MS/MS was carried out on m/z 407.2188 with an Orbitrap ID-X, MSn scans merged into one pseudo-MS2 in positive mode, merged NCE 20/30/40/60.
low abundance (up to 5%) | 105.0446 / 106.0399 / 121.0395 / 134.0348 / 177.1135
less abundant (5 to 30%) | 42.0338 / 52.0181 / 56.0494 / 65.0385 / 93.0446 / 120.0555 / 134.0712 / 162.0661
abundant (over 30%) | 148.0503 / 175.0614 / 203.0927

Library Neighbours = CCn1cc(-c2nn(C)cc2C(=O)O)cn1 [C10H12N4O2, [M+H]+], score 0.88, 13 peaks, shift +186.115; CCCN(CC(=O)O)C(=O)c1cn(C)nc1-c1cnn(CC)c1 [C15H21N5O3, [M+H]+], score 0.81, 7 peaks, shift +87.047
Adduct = [M+H]+
Formula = C22H26N6O2
Smiles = CCn1cc(-c2nn(C)cc2C(=O)NC2CCCN(c3ccc(C)cc3)C2=O)cn1
